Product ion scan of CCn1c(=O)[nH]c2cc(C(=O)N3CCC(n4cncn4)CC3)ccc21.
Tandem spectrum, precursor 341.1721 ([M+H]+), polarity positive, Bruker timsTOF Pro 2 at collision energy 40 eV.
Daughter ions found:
(133.0407,5) "C7H5N2O+", (161.0355,21) "C8H5N2O2+", (161.0718,15) "C9H9N2O+", (189.0667,100) "C10H9N2O2+"
